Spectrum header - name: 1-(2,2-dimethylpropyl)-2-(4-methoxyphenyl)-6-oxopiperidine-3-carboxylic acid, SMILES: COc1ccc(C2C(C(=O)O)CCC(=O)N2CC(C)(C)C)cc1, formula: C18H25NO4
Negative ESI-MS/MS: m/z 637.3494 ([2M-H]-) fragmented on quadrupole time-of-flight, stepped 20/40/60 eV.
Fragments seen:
146.0735/3
161.0966/3
274.1813/11
318.1719/100
CCS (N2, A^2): 272.3
